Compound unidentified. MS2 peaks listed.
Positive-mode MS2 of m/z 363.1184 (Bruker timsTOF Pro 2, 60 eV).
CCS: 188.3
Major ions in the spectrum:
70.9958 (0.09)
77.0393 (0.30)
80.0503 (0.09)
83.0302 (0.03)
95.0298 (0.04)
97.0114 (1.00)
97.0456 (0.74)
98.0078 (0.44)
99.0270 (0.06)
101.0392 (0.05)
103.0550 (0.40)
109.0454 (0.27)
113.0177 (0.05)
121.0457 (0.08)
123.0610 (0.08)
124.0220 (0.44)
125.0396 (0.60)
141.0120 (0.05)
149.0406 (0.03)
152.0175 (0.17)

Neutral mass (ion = [M+H]+): 363.1184 - 1.0073 = 362.1111 Da.
Formula: C18H19FN2O3S, +3.0 ppm, RDBE 10 (one of 115 candidates at 10 ppm).
Going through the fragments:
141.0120 C5H5N2OS+, loss of C13H15FO2
124.0220 C6H6NS+, loss of C12H14FNO3
123.0610 C8H8F+, loss of C10H12N2O3S
121.0457 C8H6F+, loss of C10H14N2O3S
109.0454 C7H6F+, loss of C11H14N2O3S; fluorobenzyl
97.0456 C6H6F+, loss of C12H14N2O3S
95.0298 C6H4F+, loss of C12H16N2O3S
Portions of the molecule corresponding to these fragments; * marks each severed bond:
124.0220 *c1scnc1C1CC1
123.0610 *CC(*)c1ccc(F)cc1
121.0457 *CC(*)c1ccc(F)cc1
109.0454 *C(*)c1ccc(F)cc1
This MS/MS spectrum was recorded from CCOC(=O)CC(NC(=O)c1scnc1C1CC1)c1ccc(F)cc1, which has the formula C18H19FN2O3S.
